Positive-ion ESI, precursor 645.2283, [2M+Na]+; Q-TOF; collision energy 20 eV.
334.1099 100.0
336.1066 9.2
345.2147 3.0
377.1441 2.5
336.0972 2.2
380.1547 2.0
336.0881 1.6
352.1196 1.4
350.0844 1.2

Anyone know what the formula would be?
C15H21NO4S
Q: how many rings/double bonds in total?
6
